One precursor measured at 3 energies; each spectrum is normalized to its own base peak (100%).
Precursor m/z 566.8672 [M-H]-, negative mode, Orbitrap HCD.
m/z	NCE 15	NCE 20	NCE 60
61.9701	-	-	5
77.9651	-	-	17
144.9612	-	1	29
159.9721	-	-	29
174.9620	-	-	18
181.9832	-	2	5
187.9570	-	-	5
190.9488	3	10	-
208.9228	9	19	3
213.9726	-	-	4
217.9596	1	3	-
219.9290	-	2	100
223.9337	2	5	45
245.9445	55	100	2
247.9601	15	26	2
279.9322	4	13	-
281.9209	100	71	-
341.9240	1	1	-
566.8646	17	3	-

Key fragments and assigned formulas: 281.9209 C8H6Cl2NO2S2-; 279.9322 C8H7ClNO2S3-; 247.9601 C8H7ClNO2S2-; 245.9445 C8H5ClNO2S2-; 174.9620 C6H4ClO2S-; 144.9612 C6H3Cl2-; 77.9651 NO2S-. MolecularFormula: C16H16Cl4N2O4S4. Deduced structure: O=S(=O)(NCCSSCCNS(=O)(=O)c1cc(Cl)ccc1Cl)c1cc(Cl)ccc1Cl. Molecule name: KC7f2.
